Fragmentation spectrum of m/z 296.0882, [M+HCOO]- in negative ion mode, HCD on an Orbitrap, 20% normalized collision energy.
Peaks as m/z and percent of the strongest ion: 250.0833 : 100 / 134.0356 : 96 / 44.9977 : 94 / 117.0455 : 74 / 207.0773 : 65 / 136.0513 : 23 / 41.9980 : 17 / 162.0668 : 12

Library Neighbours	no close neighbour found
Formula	C11H13N3O4
Precursor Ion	C12H14N3O6-
Neutral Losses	CH2O2 (formic acid from the adduct) to 250.0833
Groups	alcohol; pyrimidine; alkyne
Name	5-Ethynyl-2'-deoxycytidine
Smiles	C#Cc1cn(C2CC(O)C(CO)O2)c(=O)nc1N
